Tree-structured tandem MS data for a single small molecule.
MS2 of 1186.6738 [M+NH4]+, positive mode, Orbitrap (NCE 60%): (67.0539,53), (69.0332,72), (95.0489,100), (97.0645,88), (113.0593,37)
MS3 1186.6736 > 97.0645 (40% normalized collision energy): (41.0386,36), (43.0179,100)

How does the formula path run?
C60H100NO22+ -(C54H91NO21)-> C6H9O+
Formula: C60H96O22
Class: Lipids and lipid-like molecules / Steroids and steroid derivatives
Smiles: CC12CCC(OC3CC(OC)C(OC4CC(OC)C(OC5CC(OC)C(OC6CC(OC)C(OC7OC(CO)C(O)C(O)C7O)C(C)O6)C(C)O5)C(C)O4)C(C)O3)CC1=CCC1C2CC(OC(=O)C(C)=CC)C2(C)C(C(C)=O)CCC12O
Name: Hoodigoside I
Reported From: Hoodia gordonii
